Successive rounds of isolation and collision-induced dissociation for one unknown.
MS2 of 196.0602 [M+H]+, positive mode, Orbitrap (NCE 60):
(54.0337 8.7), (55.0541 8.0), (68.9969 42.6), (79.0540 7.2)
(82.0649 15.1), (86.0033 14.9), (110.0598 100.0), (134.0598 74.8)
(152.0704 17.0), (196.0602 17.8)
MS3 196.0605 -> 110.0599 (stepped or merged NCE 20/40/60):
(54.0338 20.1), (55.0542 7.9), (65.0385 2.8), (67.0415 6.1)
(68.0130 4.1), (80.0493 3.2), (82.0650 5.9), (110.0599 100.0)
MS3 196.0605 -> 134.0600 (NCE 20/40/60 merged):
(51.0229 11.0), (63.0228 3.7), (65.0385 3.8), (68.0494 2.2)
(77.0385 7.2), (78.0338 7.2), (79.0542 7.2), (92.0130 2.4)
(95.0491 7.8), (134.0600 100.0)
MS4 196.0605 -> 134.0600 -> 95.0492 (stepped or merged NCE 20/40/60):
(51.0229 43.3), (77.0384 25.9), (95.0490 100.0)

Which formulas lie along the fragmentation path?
C9H10NO4+ -(C3H2O3)-> C6H8NO+
C9H10NO4+ -(CH2O3)-> C8H8NO+ -(C2HN)-> C6H7O+
{"formula": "C9H9NO4", "smiles": "O=C(O)c1c(O)cc(=O)n2c1CCC2"}
